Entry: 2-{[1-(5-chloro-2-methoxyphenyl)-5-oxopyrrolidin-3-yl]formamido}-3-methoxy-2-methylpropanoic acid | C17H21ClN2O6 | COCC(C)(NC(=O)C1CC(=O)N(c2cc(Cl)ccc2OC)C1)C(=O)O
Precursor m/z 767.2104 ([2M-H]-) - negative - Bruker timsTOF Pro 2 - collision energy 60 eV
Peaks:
**5 to 30%** 238.0296, 150.0562 [C8H8NO2-]
**over 30%** 138.0567 [C7H8NO2-], 96.0445 [C5H6NO-]
Ion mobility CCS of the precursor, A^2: 263.5
